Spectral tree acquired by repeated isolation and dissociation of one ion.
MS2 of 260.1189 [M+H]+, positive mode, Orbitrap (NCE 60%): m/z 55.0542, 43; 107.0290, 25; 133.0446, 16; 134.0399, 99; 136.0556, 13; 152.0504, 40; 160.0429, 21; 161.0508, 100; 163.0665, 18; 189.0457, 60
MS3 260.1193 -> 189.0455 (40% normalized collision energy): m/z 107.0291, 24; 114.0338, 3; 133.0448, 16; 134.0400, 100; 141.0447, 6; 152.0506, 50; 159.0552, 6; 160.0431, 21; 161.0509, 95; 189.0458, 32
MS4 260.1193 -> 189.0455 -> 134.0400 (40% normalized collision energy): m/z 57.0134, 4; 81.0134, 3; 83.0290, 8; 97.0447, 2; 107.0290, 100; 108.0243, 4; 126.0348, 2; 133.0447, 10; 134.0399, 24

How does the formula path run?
C14H15FN3O+ -(C4H9N)-> C10H6FN2O+ -(C2HNO)-> C8H5FN+
Empirical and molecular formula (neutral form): C14H14FN3O. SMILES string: O=C(NCC1CC1)c1cc(-c2ccn[nH]2)ccc1F.
